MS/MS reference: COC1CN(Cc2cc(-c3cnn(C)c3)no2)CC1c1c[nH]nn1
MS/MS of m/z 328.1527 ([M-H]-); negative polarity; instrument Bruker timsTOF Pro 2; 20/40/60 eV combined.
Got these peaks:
94.0410 / 3% = C4H4N3-, 107.0487 / 3%, 108.0565 / 4% = C5H6N3-, 120.0565 / 4% = C6H6N3-,
135.0677 / 8% = C6H7N4-, 149.0832 / 3% = C7H9N4-, 167.0941 / 46% = C7H11N4O-, 179.0943 / 13% = C8H11N4O-,
189.0782 / 2% = C9H9N4O-, 221.1045 / 9% = C10H13N4O2-, 328.1527 / 100% = C15H18N7O2-
